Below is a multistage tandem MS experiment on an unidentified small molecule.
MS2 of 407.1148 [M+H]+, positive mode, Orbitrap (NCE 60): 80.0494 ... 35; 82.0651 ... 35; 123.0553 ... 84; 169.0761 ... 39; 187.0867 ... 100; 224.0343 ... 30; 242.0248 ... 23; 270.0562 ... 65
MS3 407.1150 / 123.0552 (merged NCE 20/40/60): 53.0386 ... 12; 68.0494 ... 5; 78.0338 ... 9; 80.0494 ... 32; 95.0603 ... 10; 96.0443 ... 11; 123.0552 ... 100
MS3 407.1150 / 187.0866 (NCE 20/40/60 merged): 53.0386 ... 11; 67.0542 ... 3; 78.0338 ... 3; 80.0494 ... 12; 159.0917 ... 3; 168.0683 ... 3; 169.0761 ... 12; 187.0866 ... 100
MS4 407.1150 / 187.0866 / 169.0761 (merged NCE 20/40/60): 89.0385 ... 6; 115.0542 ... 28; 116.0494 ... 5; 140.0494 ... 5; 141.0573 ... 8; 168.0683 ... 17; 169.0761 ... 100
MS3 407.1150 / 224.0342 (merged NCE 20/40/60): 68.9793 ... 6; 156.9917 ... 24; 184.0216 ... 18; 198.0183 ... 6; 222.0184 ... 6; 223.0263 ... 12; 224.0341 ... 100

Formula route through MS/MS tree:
C19H18F3N4OS+, minus C13H11F3N2S gives C6H7N2O+
C19H18F3N4OS+, minus C8H7F3N2S gives C11H11N2O+, minus H2O gives C11H9N2+
C19H18F3N4OS+, minus C8H10FN3O gives C11H8F2NS+
1. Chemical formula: C19H17F3N4OS
2. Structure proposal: NC(=O)c1cnccc1N1CCC(c2nc3cc(C(F)(F)F)ccc3s2)CC1
